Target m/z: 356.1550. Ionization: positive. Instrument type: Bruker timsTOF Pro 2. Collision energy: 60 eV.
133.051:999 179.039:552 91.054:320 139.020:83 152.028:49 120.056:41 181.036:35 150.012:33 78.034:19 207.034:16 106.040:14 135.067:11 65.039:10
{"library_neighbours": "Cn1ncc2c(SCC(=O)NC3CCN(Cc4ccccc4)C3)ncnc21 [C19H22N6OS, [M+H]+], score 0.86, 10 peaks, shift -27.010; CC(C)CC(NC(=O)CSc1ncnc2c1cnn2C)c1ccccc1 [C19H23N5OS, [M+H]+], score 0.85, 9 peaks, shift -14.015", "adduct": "[M+H]+", "candidate_formulas": "C18H21N5OS (+2.9 ppm), C17H23ClFN3O2 (+4.1 ppm), C8H22F4N7O2P (-8.9 ppm), C13H26ClN3O6 (-9.3 ppm); 60 CHNOPSFCl formulas within 10 ppm", "formula": "C18H21N5OS", "fragments": "179.039 C7H7N4S+; 150.012 C6H4N3S+; 133.051 C6H5N4+; 91.054 C7H7+", "diagnostic_ions": "91.054 = benzyl/tropylium", "smiles": "CC(C)N(Cc1ccccc1)C(=O)CSc1ncnc2c1cnn2C"}
